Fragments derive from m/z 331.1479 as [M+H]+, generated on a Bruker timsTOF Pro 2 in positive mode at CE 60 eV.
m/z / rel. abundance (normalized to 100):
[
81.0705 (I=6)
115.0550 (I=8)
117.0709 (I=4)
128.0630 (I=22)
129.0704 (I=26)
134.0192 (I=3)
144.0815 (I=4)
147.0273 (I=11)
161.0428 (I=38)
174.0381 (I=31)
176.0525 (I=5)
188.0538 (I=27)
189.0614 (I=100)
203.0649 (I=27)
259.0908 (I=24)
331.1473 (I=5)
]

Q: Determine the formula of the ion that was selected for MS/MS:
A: C18H23N2O2S+
Q: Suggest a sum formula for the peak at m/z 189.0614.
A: C11H11NS+
Q: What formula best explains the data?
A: C18H22N2O2S
Q: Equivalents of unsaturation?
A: 9
Q: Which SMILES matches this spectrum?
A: Cc1ncsc1-c1ccc(CNC(=O)C2CCC(O)CC2)cc1
